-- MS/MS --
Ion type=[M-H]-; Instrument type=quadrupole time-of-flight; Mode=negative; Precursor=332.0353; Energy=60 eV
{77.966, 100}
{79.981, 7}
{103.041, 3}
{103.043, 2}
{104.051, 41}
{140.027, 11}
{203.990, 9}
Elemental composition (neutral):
C13H16ClNO5S
Annotated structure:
C1OCCC1(CC(=O)O)NS(=O)(=O)c1cc(C)ccc1Cl
